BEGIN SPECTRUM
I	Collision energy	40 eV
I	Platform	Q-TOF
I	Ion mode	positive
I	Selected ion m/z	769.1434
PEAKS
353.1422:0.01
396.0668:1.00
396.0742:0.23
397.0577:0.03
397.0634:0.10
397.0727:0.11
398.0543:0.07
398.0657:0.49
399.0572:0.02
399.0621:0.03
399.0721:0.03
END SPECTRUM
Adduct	[2M+Na]+
Neutral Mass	373.0764
Formula	C17H16ClN5OS
